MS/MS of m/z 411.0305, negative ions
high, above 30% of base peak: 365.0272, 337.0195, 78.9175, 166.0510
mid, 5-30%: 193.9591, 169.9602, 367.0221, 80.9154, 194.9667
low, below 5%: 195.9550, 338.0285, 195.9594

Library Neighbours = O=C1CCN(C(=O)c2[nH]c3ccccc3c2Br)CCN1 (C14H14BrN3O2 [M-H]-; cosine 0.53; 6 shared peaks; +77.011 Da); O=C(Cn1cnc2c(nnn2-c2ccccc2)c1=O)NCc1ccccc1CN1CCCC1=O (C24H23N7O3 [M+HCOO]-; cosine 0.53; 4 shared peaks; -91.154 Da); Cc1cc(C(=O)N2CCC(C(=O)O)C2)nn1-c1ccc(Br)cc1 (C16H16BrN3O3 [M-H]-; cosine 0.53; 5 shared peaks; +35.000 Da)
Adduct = [M+HCOO]-
Formula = C14H15BrN4O3
Precursor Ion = C15H16BrN4O5-
Smiles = O=C(NC1(CO)CCOC1)c1cn(-c2ccccc2Br)nn1
Instrument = Bruker timsTOF Pro 2
Collision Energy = stepped 20/40/60 eV
Ccs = 185.6
